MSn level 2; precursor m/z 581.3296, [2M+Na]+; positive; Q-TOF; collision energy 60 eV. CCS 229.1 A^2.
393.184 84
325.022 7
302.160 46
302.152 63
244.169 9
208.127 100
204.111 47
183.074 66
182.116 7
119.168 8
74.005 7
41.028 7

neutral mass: 279.1695
formula: C13H21N5O2
smiles: N(C(=O)C(N)COC)C1CCCN(c2cccnn2)C1
